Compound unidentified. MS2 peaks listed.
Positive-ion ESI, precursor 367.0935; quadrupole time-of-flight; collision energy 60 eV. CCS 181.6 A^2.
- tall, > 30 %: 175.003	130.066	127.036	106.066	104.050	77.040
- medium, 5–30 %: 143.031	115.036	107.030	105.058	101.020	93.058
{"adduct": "[M+H]+", "neutral_mass": "366.0850", "precursor_ion": "C17H17F2N2O3S+", "formula": "C17H16F2N2O3S", "smiles": "Cc1cc(F)c(S(=O)(=O)NC2CCN(c3ccccc3)C2=O)cc1F"}
